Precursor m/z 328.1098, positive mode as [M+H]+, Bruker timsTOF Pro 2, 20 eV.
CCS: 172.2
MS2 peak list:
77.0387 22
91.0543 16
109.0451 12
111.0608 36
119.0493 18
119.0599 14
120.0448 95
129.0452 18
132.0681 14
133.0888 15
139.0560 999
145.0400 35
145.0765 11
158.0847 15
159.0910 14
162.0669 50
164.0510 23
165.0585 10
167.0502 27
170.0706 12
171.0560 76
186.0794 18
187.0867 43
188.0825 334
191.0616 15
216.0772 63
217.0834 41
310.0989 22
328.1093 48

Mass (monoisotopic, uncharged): 327.1019
PRECURSOR_FORMULA: C17H15FN3O3+
Which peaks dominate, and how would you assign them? 216.0772 C11H10N3O2+, 145.0400 C8H5N2O+, 139.0560 C8H8FO+, 111.0608 C7H8F+
Calculated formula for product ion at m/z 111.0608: C7H8F+
The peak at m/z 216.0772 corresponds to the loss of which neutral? C6H5FO
Which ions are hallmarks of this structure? 77.0387 = phenyl
Predicted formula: C17H14FN3O3
rdbe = 12
Structural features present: amide; benzene ring; aryl fluoride
Exam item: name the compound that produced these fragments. 2-(4-fluorophenoxy)-N-(4-phenyl-1,2,5-oxadiazol-3-yl)propanamide
Report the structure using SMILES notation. CC(Oc1ccc(F)cc1)C(=O)Nc1nonc1-c1ccccc1
